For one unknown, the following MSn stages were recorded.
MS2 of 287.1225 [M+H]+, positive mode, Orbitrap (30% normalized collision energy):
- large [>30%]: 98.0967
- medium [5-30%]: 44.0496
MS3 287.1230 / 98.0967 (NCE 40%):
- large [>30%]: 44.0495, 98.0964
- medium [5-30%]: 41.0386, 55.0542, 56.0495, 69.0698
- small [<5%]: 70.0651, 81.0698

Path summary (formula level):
C13H20FN2O2S+, minus C7H8FNO2S gives C6H12N+
1. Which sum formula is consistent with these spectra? C13H19FN2O2S
2. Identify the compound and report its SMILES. CN(C1CCCNCC1)S(=O)(=O)c1cccc(F)c1
